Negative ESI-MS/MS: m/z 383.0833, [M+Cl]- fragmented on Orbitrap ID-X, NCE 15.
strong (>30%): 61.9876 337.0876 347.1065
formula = C17H20N2O4S
fragments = 347.1065 C17H19N2O4S-
neutral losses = ClH (hydrogen chloride) to 347.1065
smiles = CNS(=O)(=O)c1cc(C(=O)N2CCC(c3ccccc3C)C2)co1
